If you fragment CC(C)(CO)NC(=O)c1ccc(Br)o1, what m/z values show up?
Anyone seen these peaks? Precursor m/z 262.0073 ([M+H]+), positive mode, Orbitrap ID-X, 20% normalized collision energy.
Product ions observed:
Peak m/z;Int.
189.9497;1000
262.0074;72
172.9234;70
73.0647;54
